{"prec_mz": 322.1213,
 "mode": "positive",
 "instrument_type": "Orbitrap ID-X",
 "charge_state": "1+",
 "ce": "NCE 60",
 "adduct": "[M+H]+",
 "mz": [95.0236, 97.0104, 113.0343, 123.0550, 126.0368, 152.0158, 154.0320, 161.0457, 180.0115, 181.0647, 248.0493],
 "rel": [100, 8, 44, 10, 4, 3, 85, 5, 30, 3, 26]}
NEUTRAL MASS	321.1147
FORMULA	C15H19N3O3S
FRAGMENTS	248.0493 C11H10N3O2S+; 180.0115 C8H6NO2S+; 154.0320 C7H8NOS+; 123.0550 C6H7N2O+; 95.0236 C4H3N2O+
